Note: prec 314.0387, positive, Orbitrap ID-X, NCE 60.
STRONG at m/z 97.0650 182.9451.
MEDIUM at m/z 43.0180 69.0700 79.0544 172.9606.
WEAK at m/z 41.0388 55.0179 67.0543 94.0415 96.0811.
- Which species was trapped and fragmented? [M+H]+
- What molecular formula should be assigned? C13H16BrNO3
- Proposed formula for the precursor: C13H17BrNO3+
- Which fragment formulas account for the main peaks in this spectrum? 97.0650 C6H9O+; 94.0415 C6H6O+; 79.0544 C6H7+; 69.0700 C5H9+; 43.0180 C2H3O+
- Which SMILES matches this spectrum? O=C(NCC1(O)CCOCC1)c1cccc(Br)c1
